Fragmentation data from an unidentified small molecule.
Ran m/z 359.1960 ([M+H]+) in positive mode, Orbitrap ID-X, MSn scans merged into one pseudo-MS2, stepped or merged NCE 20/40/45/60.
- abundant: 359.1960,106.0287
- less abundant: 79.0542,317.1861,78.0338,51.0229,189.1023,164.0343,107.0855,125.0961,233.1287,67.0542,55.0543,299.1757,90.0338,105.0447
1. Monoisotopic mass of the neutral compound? 358.1893
2. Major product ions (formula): 317.1861 C18H25N2O3+; 106.0287 C6H4NO+; 79.0542 C6H7+
3. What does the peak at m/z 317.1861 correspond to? C18H25N2O3+
4. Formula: C20H26N2O4
5. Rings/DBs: 9
6. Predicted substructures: ester, amide, methoxy, pyridine, morpholine
7. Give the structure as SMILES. C12CCC(C1)CC21CN(C(=O)c2cc(C(=O)OC)ccn2)CC(C)(C)O1
